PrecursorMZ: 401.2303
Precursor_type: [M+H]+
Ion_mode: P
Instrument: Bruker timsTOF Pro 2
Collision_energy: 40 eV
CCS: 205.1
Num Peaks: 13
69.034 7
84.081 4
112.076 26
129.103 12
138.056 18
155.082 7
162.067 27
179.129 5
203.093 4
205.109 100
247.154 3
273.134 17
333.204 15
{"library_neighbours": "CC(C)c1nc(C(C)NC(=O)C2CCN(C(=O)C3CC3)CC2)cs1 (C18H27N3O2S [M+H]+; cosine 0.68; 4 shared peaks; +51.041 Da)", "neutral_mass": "400.2223", "candidate_formulas": "C25H33FOS (-1.5 ppm), C20H28N6O3 (+1.8 ppm), C25H30F2O2 (+4.1 ppm), C28H29FO (+6.9 ppm), C18H38Cl2N2O3 (-7.3 ppm); 75 CHNOPSFCl formulas within 10 ppm", "formula": "C20H28N6O3", "precursor_ion": "C20H29N6O3+", "smiles": "C1CN(c2ccc(NC(=O)N3CC(C)C(C(N)=O)C3)cn2)CCN1C(=O)C1CC1"}
